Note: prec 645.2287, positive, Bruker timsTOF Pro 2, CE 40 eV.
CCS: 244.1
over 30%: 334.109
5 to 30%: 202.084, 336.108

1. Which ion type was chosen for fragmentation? [2M+Na]+
2. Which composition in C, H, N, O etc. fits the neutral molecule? C15H21NO4S
3. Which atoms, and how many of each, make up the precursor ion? C30H42N2NaO8S2+
4. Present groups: amide, sulfone, alcohol, benzene ring
5. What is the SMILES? O=C(CS(=O)(=O)C1CCCC1)Nc1ccc(CCO)cc1
